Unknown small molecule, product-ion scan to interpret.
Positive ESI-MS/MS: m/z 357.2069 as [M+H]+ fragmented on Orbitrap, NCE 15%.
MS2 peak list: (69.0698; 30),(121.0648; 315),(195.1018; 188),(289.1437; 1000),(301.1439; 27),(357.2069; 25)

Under [M+H]+, neutral M equals 357.2069 - 1.0073 = 356.1996 Da.
Formula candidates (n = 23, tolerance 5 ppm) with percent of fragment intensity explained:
C22H28O4 +2.4 ppm, 100%
C10H29ClN10S +2.9 ppm, 68%
C20H30F2OS +3.0 ppm, 100%
C17H29ClN4O2 +4.8 ppm, 98%
Coverage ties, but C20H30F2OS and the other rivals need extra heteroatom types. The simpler C22H28O4 is right (+2.4 ppm; RDBE 9).
The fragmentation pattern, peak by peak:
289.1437 C17H21O4+, loss of isoprene (C5H8)
195.1018 C11H15O3+, loss of C11H14O
121.0648 C8H9O+, loss of C14H20O3; methoxybenzyl
69.0698 C5H9+, loss of C17H20O4; prenyl cation
Likely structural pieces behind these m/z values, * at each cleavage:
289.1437 *Oc1ccc(CCc2cc(OC)c(OC)c(OC)c2)cc1
195.1018 *CCc1cc(OC)c(OC)c(OC)c1
69.0698 *CC=C(C)C
Spectrum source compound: COc1cc(CCc2ccc(OCC=C(C)C)cc2)cc(OC)c1OC, C22H28O4.
